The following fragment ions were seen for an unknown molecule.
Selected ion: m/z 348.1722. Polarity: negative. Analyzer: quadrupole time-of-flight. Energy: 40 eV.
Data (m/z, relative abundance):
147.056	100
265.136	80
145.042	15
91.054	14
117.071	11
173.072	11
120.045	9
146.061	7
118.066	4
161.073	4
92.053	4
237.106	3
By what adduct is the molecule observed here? [M-H]-. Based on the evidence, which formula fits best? C21H23N3O2. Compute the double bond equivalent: 12. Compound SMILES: O=C(Nc1cccc(C(=O)N2CC(Cc3ccccc3)C2)c1)NC1CC1. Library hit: 1-[3-(3-benzylazetidine-1-carbonyl)phenyl]-3-cyclopropylurea.
